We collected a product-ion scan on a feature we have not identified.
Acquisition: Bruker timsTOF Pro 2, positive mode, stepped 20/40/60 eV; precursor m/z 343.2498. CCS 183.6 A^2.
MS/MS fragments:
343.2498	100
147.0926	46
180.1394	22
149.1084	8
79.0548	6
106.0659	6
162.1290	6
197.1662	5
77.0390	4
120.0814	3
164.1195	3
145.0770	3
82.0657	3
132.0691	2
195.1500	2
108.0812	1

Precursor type [M+H]+; M(neutral) = 343.2498 - 1.0073 = 342.2425 Da.
14 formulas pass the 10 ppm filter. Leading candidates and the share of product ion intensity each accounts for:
C20H30N4O +1.6 ppm, 100%
C17H31FN4O2 -1.7 ppm, 58%
C13H27FN10 +6.1 ppm, 74%
The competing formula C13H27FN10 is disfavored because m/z 180.1394, explained by C20H30N4O as C11H18NO+, is not a subformula ion of it.
Since C20H30N4O explains more fragment intensity than any rival, it was chosen (+1.6 ppm, RDBE 8).
Diagnostic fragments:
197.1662 C11H21N2O+, loss of C9H10N2
180.1394 C11H18NO+, loss of C9H13N3
162.1290 C11H16N+, loss of C9H15N3O
149.1084 C9H13N2+, loss of C11H18N2O
147.0926 C9H11N2+, loss of C11H20N2O
106.0659 C7H8N+, loss of C13H23N3O
79.0548 C6H7+, loss of C14H24N4O
Fragment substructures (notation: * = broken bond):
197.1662 *NC(=O)C1CCCC1C1CCNCC1
180.1394 *C(=O)C1CCCC1C1CCNCC1
149.1084 *C1CCCc2nc(C)ncc21
147.0926 *C1CCCc2nc(C)ncc21
Answer: C20H30N4O, Cc1ncc2c(n1)CCCC2NC(=O)C1CCCC1C1CCNCC1
The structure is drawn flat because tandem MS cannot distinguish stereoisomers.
